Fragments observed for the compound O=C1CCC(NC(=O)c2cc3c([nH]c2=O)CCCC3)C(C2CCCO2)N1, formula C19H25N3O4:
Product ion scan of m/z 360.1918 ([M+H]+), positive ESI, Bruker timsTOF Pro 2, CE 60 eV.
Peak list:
mz,intensity,formula
84.044,7,C4H6NO+
93.070,12,C7H9+
103.055,7,
120.081,15,C8H10N+
130.065,5,C9H8N+
148.076,12,C9H10NO+
175.087,8,C10H11N2O+
176.071,100,C10H10NO2+
